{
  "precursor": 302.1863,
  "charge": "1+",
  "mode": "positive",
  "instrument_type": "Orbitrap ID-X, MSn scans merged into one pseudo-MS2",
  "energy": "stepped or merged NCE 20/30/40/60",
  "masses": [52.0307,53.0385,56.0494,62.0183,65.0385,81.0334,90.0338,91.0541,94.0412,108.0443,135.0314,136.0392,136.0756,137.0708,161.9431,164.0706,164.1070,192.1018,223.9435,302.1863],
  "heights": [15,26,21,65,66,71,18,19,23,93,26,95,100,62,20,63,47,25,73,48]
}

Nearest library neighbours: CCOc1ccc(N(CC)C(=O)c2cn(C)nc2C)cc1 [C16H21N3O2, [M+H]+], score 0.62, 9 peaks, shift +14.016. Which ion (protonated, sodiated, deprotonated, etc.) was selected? [M+H]+. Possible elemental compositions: C17H23N3O2 (0.0 ppm), C9H25ClFN7O (-1.0 ppm), C12H26F3N3S (-3.1 ppm); 9 CHNOPSFCl formulas within 5 ppm. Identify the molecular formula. C17H23N3O2. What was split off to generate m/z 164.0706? C8H14N2. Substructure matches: amide, benzene ring, pyrazole. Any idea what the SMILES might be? CCOc1ccc(N(CC)C(=O)c2c(C)nn(C)c2C)cc1.
